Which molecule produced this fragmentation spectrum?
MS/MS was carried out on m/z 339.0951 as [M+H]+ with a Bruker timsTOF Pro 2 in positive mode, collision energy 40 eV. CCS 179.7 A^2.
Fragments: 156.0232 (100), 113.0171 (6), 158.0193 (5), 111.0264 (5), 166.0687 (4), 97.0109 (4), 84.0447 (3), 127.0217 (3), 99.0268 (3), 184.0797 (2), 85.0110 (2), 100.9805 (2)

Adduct [M+H]+ -> M = 339.0951 - 1.0073 = 338.0878 Da
Note: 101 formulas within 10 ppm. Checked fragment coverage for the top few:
C7H15F4N6O3P -0.3 ppm, 100%
C8H15ClF4N6O2 -0.9 ppm, 100%
C11H19FN4O3S2 -1.3 ppm, 100%
C9H13F3N8OS -2.0 ppm, 100%
C14H18N4O2S2 +2.1 ppm, 100%
Coverage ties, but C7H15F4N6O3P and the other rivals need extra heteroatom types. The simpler C14H18N4O2S2 is right (+2.1 ppm; RDBE 8).
Main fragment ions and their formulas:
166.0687 C9H12NS+, loss of C5H7N3O2S
156.0232 C5H6N3OS+, loss of C9H13NOS
113.0171 C4H5N2S+, loss of C10H14N2O2S
111.0264 C6H7S+, loss of C8H12N4O2S
97.0109 C5H5S+, loss of C9H14N4O2S
Substructures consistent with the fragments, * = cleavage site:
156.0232 *C(=O)Nc1nnc(CC)s1
113.0171 *c1nnc(CC)s1
111.0264 *CC(*)c1ccsc1
97.0109 *C(*)c1ccsc1
Record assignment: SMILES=CCc1nnc(NC(=O)N2CC(C)OC(c3ccsc3)C2)s1; formula=C14H18N4O2S2
